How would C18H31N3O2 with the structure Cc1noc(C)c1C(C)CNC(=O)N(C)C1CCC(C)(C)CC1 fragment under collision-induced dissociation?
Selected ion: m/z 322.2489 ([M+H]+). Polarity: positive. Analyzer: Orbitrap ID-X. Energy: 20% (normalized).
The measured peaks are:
m/z, intensidade
69.069, 14.5
111.116, 100.0
142.159, 20.7
155.117, 15.3
168.138, 10.1
181.097, 7.1
212.139, 39.0
322.248, 17.8
